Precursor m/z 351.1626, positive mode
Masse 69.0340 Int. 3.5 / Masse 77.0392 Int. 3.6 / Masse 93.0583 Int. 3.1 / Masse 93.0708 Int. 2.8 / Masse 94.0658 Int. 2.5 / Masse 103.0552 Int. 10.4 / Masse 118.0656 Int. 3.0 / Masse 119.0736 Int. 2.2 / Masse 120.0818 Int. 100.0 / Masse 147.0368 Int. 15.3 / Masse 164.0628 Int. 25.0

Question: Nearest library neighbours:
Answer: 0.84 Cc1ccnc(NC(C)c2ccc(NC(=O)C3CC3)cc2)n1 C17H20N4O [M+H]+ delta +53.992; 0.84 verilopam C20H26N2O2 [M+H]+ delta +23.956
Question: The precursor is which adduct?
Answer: [M+H]+
Question: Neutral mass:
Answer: 350.1543
Question: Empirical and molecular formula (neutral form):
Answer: C20H19FN4O
Question: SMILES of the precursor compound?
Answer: CC(Nc1ncnc2c(F)cccc12)c1ccc(NC(=O)C2CC2)cc1
Question: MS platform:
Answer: Bruker timsTOF Pro 2
Question: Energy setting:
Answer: 60 eV
Question: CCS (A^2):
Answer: 194.0
